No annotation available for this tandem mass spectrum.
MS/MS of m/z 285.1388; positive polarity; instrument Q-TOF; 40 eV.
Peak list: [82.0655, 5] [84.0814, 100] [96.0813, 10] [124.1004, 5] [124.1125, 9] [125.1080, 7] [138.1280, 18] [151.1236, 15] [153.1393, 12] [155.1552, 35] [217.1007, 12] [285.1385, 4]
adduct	[M+H]+
precursor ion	C12H21N4O2S+
formula	C12H20N4O2S
groups	tertiary amine; sulfonamide; piperazine; pyrrolidine; imidazole
smiles	CCC1CN2CCCC2CN1S(=O)(=O)c1ncc[nH]1
